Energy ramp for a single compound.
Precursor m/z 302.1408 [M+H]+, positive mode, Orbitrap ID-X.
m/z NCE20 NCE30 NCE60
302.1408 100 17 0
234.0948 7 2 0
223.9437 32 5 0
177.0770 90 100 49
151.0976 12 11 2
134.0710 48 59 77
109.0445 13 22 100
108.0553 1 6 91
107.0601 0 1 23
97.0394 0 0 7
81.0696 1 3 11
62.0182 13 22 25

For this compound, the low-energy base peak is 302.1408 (C15H17FN5O+) and the high-energy base peak is 109.0445 (C7H6F+).
Fragmentation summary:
177.0770 C8H9N4O+, 151.0976 C7H11N4+, 134.0710 C7H8N3+, 109.0445 C7H6F+, 108.0553 C5H6N3+, 107.0601 C6H7N2+
Elemental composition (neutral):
C15H16FN5O
Structure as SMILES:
O=C(NCc1ccc(F)cc1)NC1CN(c2cnccn2)C1
Common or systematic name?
1-[(4-fluorophenyl)methyl]-3-[1-(pyrazin-2-yl)azetidin-3-yl]urea
